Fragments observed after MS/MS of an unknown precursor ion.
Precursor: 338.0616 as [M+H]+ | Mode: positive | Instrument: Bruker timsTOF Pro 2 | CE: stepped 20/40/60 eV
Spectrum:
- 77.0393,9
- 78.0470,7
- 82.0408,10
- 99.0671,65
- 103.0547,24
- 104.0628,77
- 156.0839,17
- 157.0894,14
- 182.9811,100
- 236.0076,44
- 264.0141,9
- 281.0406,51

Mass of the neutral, [M+H]+ basis: 338.0616 - 1.0073 = 337.0543 Da
Allowing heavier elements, C13H16BrN5O fits at +1.5 ppm (RDBE 8).
Proposed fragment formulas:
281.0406 C11H14BrN4+, loss of C2H3NO
182.9811 C8H8Br+, loss of C5H9N5O
104.0628 C8H8+, loss of C5H9BrN5O
103.0547 C8H7+, loss of C5H10BrN5O
99.0671 C3H7N4+, loss of C10H10BrNO
Annotated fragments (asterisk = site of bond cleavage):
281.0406 *NCc1cn(C(C)c2ccccc2Br)nn1
182.9811 *C(C)c1ccccc1Br
104.0628 *c1ccccc1C(*)C
103.0547 *c1ccccc1C(*)C
In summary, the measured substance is CNC(=O)NCc1cn(C(C)c2ccccc2Br)nn1, of composition C13H16BrN5O.
